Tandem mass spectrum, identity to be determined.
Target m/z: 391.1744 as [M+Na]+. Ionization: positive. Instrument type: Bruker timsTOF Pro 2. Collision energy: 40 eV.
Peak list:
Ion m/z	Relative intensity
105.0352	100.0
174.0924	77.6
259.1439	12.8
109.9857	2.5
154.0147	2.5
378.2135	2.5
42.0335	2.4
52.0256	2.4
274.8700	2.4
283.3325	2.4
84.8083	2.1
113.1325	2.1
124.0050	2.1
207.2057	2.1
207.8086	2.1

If [M+Na]+ is correct, the neutral compound is 391.1744 - 22.9892 = 368.1852 Da.
Candidate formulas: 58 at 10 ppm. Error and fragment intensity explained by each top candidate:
C20H24N4O3 +0.9 ppm, 93%
C10H22F2N10O3 +2.0 ppm, 93%
C17H25FN4O4 -2.2 ppm, 93%
C12H28N6O5S +2.7 ppm, 93%
C18H29N2O4P -3.6 ppm, 93%
Rather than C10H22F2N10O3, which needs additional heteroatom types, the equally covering C20H24N4O3 is selected (+0.9 ppm, RDBE 11).
Assign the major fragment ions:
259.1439 C15H19N2O2+, loss of C5H5N2NaO
174.0924 C11H12NO+, loss of C9H12N3NaO2
105.0352 C7H5O+, loss of C13H19N4NaO2; benzoyl
Our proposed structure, CCn1cc(C2CN(C(=O)c3ccc(C(=O)NC4CC4)cc3)CCO2)cn1, matches the formula C20H24N4O3.
